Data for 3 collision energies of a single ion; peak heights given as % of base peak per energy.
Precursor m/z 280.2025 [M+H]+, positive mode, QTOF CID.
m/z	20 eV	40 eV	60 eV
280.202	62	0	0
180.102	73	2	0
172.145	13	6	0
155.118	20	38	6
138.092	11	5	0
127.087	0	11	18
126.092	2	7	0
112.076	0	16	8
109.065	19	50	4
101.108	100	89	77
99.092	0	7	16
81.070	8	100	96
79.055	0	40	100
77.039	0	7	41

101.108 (C5H13N2+) is most intense at low collision energy but is overtaken by 79.055 (C6H7+) at high collision energy.
What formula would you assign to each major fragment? 180.102 C10H14NO2+; 172.145 C8H18N3O+; 155.118 C8H15N2O+; 138.092 C8H12NO+; 127.087 C6H11N2O+; 112.076 C6H10NO+; 109.065 C7H9O+; 101.108 C5H13N2+. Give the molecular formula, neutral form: C15H25N3O2. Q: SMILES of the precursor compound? CN1CCN(C(=O)CCNC(=O)C2CC2C2CC2)CC1. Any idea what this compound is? (1R,2S)-N-[3-(4-methylpiperazin-1-yl)-3-oxopropyl]-[1,1'-bi(cyclopropane)]-2-carboxamide.
